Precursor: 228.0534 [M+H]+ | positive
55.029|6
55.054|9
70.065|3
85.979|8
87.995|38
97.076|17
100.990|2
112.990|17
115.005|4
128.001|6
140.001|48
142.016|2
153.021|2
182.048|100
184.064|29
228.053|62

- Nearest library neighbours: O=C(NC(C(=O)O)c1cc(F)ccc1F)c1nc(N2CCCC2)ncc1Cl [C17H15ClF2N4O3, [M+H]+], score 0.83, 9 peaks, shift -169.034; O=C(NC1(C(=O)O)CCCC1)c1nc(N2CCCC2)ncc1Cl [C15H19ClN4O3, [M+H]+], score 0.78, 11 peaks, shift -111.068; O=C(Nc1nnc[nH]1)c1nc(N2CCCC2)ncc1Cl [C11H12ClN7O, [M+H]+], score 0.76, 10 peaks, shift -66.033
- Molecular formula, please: C9H10ClN3O2
- So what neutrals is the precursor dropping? CO2 (carbon dioxide) to 184.064, CH2O2 (formic acid (or H2O + CO)) to 182.048
- Double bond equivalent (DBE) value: 6
- List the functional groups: carboxylic acid; pyrrolidine; pyrimidine; aryl chloride
- Suggested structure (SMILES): OC(=O)c1nc(N2CCCC2)ncc1Cl
- MS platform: Orbitrap ID-X
- Which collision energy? NCE 20/30/60 merged
